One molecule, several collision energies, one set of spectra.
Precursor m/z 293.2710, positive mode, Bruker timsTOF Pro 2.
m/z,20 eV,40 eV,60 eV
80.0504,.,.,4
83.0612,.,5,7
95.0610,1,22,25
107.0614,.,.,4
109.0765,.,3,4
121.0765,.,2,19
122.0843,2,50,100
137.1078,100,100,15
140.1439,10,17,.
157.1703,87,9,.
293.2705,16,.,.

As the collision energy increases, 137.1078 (C8H13N2+) gives way to 122.0843 (C7H10N2+) as the dominant ion.
{"adduct": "[M+H]+", "formula": "C17H32N4", "smiles": "CC1(C)CC(NCc2c[nH]nc2C(C)(C)C)CC(C)(C)N1"}
